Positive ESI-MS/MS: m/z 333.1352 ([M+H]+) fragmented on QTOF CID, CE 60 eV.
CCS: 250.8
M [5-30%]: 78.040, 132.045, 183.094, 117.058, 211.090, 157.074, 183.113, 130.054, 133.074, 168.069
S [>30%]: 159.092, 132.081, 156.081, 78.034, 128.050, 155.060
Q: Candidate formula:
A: C19H16N4O2
Q: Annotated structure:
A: CCn1ccc2cc(NC(=O)c3cnc4ccccn4c3=O)ccc21
